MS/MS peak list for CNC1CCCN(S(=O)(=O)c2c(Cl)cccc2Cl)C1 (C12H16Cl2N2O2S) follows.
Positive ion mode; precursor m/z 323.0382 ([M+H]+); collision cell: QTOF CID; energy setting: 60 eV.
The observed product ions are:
m/z (Th)     Abund
-------------------------
74.017       6
82.066       3
84.082       4
108.985      67
132.961      47
144.961      100
160.956      21
172.968      19
Ion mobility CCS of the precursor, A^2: 164.6
